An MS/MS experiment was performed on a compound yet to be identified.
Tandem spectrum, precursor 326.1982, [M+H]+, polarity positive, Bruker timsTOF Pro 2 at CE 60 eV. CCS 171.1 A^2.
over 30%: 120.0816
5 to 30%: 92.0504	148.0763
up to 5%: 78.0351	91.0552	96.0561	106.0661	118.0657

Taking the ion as [M+H]+, the neutral mass is 326.1982 - 1.0073 = 325.1909 Da.
formula_candidates=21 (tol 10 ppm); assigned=C18H23N5O; error=+2.0 ppm; rdbe=10
Can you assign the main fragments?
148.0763 C9H10NO+, loss of C9H14N4
120.0816 C8H10N+, loss of C10H14N4O
92.0504 C6H6N+, loss of C12H18N4O
Proposed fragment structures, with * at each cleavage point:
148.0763 *C(=O)CCCc1ccccn1
120.0816 *CCCc1ccccn1
92.0504 *Cc1ccccn1
Conclusion: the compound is n1cccc(NC2CCN(C(=O)CCCc3ccccn3)CC2)n1, formula C18H23N5O.
